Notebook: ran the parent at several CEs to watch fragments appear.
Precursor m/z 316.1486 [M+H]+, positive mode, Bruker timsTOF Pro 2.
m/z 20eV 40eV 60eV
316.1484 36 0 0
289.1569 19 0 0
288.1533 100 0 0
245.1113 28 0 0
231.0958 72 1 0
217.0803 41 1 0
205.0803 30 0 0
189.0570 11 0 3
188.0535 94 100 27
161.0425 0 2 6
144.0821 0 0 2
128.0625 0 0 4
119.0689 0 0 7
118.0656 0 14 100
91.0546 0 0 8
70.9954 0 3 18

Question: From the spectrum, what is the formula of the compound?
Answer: C17H21N3OS
Question: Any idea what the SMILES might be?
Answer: Cc1ccc(-c2nc(CN3CCCNC(=O)C3C)cs2)cc1
